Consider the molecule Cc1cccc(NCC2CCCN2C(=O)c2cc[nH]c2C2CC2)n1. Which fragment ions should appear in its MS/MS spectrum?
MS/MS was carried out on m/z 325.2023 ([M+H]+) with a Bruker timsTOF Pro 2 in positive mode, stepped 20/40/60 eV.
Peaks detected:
192.1505=1.00 "C11H18N3+" / 325.2029=0.99 "C19H25N4O+" / 106.0660=0.95 "C7H8N+" / 134.0610=0.59 "C8H8NO+" / 307.1927=0.34 "C19H23N4+" / 217.1345=0.21 "C13H17N2O+" / 79.0553=0.20 / 109.0768=0.14 "C6H9N2+" / 84.0818=0.14 "C5H10N+" / 77.0397=0.12 "C6H5+" / 105.0582=0.02 "C7H7N+"
CCS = 177.8
